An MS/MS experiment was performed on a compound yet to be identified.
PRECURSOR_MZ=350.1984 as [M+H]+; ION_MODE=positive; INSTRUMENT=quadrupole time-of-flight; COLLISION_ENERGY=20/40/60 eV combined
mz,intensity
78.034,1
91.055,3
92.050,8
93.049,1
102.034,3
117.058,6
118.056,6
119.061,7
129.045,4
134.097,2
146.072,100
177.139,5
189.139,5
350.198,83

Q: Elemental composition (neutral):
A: C20H23N5O
Q: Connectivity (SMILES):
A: Cc1ccc(C2CCN(C(=O)Cn3nc(C)c4cccnc43)CC2)cn1
